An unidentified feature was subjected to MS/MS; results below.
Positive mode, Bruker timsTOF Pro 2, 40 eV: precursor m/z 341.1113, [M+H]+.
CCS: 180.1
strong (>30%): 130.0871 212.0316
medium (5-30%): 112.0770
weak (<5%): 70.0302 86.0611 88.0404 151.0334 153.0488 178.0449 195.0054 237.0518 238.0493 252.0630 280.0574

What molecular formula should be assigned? C14H20N4O2S2. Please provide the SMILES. Cc1sc2nc(SCCCC(=O)NCCO)nc(N)c2c1C.
